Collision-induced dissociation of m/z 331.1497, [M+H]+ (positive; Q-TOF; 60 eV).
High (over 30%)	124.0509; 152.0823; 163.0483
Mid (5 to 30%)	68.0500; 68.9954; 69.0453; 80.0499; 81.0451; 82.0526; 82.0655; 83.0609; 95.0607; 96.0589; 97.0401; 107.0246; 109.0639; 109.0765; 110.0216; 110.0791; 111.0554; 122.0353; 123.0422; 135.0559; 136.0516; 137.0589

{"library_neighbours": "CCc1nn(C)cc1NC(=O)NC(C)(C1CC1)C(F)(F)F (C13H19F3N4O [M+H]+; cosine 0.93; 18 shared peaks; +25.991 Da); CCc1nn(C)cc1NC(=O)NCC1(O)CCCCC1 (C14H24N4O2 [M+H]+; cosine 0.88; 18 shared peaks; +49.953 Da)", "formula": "C13H17F3N6O", "rdbe": "7", "smiles": "CCc1nn(C)cc1NC(=O)NCc1cc(C(F)(F)F)nn1C"}
